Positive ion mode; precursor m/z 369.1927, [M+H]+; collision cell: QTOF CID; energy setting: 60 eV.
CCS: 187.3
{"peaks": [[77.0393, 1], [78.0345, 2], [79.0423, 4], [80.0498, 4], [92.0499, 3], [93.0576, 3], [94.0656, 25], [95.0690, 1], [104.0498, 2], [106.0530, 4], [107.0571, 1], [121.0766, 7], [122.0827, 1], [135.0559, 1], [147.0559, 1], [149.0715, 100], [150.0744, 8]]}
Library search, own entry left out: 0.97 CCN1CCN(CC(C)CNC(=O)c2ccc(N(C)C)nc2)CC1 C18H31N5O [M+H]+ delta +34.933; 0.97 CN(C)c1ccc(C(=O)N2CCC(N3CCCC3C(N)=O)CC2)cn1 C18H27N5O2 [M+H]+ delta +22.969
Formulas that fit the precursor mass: C20H24N4O3 (+1.6 ppm), C17H31ClF2N2S (-2.8 ppm), C14H25N8O2P (+4.4 ppm), C18H21FN8 (-5.2 ppm); 59 CHNOPSFCl formulas within 10 ppm
Provide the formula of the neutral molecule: C20H24N4O3
Proposed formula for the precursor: C20H25N4O3+
SMILES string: Cc1ccc(NC(=O)c2ccc(N(C)C)nc2)cc1C(=O)N1CCOCC1
